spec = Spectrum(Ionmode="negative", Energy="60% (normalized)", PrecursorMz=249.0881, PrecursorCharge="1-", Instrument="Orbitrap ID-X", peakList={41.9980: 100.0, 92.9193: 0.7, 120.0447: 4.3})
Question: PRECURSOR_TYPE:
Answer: [M-H]-
Question: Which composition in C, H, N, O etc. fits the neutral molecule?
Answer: C12H14N2O4
Question: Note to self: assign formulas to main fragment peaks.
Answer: 41.9980 CNO-
Question: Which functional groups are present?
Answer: carboxylic acid, amide, benzene ring
Question: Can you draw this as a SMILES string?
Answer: NC(=O)c1cccc(C(=O)NCCCC(=O)O)c1
